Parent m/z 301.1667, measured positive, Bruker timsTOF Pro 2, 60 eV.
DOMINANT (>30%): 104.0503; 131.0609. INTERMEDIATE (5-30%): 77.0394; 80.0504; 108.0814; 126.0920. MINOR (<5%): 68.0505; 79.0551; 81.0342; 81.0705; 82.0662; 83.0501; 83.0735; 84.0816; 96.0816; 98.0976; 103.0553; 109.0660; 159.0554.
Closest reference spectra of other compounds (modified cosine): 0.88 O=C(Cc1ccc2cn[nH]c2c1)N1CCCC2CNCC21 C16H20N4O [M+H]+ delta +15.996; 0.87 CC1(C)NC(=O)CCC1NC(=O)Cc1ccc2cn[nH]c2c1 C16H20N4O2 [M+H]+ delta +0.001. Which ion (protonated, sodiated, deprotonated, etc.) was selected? [M+H]+. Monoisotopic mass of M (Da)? 300.1586. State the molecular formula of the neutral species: C16H20N4O2. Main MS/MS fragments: 131.0609 C8H7N2+, 126.0920 C7H12NO+, 109.0660 C7H9O+, 108.0814 C7H10N+, 104.0503 C7H6N+, 83.0501 C5H7O+, 80.0504 C5H6N+, 77.0394 C6H5+. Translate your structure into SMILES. NC(=O)CC1CCCN(C(=O)Cc2n[nH]c3ccccc23)C1.
